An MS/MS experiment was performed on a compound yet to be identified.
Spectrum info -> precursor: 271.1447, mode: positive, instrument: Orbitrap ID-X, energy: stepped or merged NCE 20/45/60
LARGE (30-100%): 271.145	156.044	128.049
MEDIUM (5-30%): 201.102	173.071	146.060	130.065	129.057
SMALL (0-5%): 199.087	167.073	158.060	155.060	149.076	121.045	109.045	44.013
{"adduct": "[M+H]+", "formula": "C16H18N2O2", "smiles": "CCN(C(=O)c1ccc2cccnc2c1)C1CCOC1"}
